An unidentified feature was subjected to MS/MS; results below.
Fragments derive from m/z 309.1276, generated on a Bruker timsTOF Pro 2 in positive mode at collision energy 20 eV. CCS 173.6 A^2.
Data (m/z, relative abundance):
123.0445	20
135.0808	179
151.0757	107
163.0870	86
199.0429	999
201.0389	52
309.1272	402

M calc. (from [M+H]+): 309.1276 - 1.0073 = 308.1203 Da
formula_candidates=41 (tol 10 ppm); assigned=C15H20N2O3S; error=+2.8 ppm; rdbe=7
Which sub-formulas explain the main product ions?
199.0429 C9H11O3S+, loss of C6H10N2
135.0808 C9H11O+, loss of C6H10N2O2S
Parts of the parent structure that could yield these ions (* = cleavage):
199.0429 *S(=O)(=O)c1ccc(OCC)c(C)c1
135.0808 *c1ccc(OCC)c(C)c1
The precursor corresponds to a C15H20N2O3S species with structure CCOc1ccc(S(=O)(=O)n2cc(C)nc2CC)cc1C.
